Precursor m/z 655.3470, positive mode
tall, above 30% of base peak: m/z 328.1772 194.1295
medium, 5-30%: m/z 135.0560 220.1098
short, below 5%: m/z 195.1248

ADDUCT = [2M+H]+
NEUTRAL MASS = 327.1695
FORMULA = C17H21N5O2
FRAGMENTS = 328.1772 C17H22N5O2+, 220.1098 C11H14N3O2+, 194.1295 C10H16N3O+, 135.0560 C7H7N2O+
SMILES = n1nc(C23CCCC2CN(C(=O)c2c[nH]nc2C2CC2)C3)oc1C
INSTRUMENT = Bruker timsTOF Pro 2
COLLISION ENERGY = 40 eV
CCS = 248.1
